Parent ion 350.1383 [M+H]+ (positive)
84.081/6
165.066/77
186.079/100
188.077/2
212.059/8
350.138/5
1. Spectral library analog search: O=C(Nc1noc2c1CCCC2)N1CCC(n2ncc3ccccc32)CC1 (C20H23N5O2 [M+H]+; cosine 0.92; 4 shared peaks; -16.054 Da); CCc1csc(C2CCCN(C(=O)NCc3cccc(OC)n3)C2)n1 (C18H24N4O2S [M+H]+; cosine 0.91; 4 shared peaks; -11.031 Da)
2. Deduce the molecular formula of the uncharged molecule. C16H20ClN5O2
3. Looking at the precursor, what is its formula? C16H21ClN5O2+
4. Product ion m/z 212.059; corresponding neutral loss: C7H10N2O
5. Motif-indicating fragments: 84.081 = tetrahydropyridinium (piperidine type)
6. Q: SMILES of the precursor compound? Clc1cnn(C2CCN(C(=O)Nc3noc4c3CCCC4)CC2)c1
7. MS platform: Bruker timsTOF Pro 2
8. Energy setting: 20 eV
9. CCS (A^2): 184.5
